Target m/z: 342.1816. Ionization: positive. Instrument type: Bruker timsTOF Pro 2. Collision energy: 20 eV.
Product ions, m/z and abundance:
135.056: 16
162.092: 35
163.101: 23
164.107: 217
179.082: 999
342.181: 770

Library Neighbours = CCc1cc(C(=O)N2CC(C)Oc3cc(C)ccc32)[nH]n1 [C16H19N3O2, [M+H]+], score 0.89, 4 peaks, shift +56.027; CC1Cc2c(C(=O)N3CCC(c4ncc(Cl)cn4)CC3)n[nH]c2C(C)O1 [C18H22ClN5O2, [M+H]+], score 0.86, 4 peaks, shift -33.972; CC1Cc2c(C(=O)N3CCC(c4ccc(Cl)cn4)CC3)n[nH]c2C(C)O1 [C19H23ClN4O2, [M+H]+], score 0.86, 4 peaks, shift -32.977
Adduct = [M+H]+
Candidate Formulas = C19H23N3O3 (+1.1 ppm), C13H25F2N3O5 (-5.6 ppm), C19H23F4N (-6.9 ppm); 42 CHNOPSFCl formulas within 10 ppm
Formula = C19H23N3O3
Precursor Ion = C19H24N3O3+
Fragments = 179.082 C9H11N2O2+, 164.107 C10H14NO+, 162.092 C10H12NO+
Smiles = COc1ccc2c(c1)CCCN2C(=O)c1n[nH]c2c1CC(C)OC2C
